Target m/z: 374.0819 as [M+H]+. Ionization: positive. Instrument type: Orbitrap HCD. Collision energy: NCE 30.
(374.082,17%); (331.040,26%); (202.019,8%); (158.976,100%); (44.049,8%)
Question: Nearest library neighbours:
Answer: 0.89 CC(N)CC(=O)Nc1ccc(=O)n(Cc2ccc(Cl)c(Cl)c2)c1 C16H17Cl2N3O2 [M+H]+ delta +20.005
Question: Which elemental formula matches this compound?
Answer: C19H17Cl2N3O
Question: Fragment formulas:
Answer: 331.040 C17H13Cl2N2O+; 158.976 C7H5Cl2+; 44.049 C2H6N+
Question: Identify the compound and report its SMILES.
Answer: CN1CC(c2nc3ccccc3n2Cc2ccc(Cl)c(Cl)c2)CC1=O
